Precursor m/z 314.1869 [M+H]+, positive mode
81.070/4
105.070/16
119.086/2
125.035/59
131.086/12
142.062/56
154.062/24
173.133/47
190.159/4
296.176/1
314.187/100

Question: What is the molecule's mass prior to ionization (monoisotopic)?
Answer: 313.1790
Question: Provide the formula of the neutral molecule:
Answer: C18H23N3O2
Question: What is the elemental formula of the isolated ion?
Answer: C18H24N3O2+
Question: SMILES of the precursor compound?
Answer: Cc1cccc(CC2(C)CCCN2C(=O)c2cc(O)n(C)n2)c1
Question: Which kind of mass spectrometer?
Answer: Bruker timsTOF Pro 2
Question: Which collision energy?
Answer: 20 eV
Question: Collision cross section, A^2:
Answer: 173.4
